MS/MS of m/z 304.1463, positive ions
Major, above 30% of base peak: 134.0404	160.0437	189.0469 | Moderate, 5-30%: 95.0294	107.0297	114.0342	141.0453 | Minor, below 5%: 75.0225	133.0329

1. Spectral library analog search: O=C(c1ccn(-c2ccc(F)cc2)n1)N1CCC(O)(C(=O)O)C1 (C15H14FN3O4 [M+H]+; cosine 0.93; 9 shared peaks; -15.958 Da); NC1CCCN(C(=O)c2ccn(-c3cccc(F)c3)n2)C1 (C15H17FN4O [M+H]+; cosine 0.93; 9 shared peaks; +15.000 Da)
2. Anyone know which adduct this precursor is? [M+H]+
3. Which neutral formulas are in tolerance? C16H18FN3O2 (+2.4 ppm), C8H23ClFN7S (-5.9 ppm), C11H16F3N7 (-9.6 ppm); 27 CHNOPSFCl formulas within 10 ppm
4. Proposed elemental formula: C16H18FN3O2
5. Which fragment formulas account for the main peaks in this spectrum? 189.0469 C10H6FN2O+, 160.0437 C9H5FN2+, 141.0453 C9H5N2+, 95.0294 C6H4F+, 75.0225 C6H3+
6. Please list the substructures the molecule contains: amide; benzene ring; morpholine; pyrazole; aryl fluoride
7. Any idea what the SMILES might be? CCC1CN(C(=O)c2ccn(-c3ccc(F)cc3)n2)CCO1
8. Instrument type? Bruker timsTOF Pro 2
9. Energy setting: 60 eV
10. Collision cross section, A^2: 171.9
